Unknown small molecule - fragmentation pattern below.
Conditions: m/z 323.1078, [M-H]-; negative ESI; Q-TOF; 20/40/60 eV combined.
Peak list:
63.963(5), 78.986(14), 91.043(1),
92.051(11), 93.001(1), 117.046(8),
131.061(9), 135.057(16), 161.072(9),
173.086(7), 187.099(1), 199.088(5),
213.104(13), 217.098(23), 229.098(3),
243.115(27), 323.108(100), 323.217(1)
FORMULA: C15H20N2O4S
GROUPS: amide, benzene ring
SMILES: C(CNC(=O)c1ccc(NC(=O)C2CC2C)cc1)S(C)(=O)=O
